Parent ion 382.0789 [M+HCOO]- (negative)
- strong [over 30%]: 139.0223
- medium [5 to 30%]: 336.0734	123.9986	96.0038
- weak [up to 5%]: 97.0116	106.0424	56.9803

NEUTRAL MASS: 337.0806
CANDIDATE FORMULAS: C16H19NO3S2 (+0.2 ppm), C14H19ClF2NO2P (-0.9 ppm), C11H20ClN5OS2 (+2.7 ppm), C15H14F2N3O2P (+4.5 ppm), C9H8F5N9 (-4.7 ppm); 42 CHNOPSFCl formulas within 5 ppm
FORMULA: C16H19NO3S2
NEUTRAL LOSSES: CH2O2 (formic acid from the adduct) to 336.0734
GROUPS: ketone, sulfonamide, benzene ring, thiophene
SMILES: CC(=O)c1ccc(CCNS(=O)(=O)Cc2cccc(C)c2)s1
INSTRUMENT: Orbitrap ID-X, MSn scans merged into one pseudo-MS2
COLLISION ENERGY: merged NCE 15/20/40/60
